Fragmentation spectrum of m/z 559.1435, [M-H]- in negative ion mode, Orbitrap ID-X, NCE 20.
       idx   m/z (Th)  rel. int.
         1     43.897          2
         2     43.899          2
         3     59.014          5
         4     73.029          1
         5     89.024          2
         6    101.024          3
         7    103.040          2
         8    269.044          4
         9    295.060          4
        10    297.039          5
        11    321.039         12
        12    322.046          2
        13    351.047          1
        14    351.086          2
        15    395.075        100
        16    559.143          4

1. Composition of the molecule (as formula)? C27H28O13
2. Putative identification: Apimaysin
3. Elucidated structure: CC1OC(c2c(O)cc3oc(-c4ccc(O)cc4)cc(=O)c3c2O)C(OC2OC(C)C(O)C(O)C2O)C(O)C1=O
